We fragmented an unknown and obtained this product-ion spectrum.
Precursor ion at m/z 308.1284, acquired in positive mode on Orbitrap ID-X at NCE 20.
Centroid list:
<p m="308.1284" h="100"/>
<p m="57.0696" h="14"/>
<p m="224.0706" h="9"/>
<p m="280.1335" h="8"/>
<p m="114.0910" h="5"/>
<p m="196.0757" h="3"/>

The [M+H]+ assignment implies a neutral mass of 308.1284 - 1.0073 = 307.1211 Da.
18 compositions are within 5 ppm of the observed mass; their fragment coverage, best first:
C11H19ClFN5O2 0.0 ppm, 100%
C19H17NO3 +0.9 ppm, 100%
C9H15F2N7O3 +2.2 ppm, 100%
C11H21N3O5S +3.0 ppm, 100%
Parsimony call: C19H17NO3 (+0.9 ppm, RDBE 12) beats C9H15F2N7O3, which covers the fragments equally but needs more heteroatom kinds.
MS2 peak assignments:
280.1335 C18H18NO2+, loss of carbon monoxide (CO)
224.0706 C14H10NO2+, loss of C5H8O
57.0696 C4H9+, loss of C15H9NO3; butyl cation
Structural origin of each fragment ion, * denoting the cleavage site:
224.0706 *Nc1ccc2c(c1)C(=O)C(=O)c1ccccc1-2
57.0696 *C(C)(C)C
Note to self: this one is CC(C)(C)C(=O)Nc1ccc2c(c1)C(=O)C(=O)c1ccccc1-2, C19H17NO3.
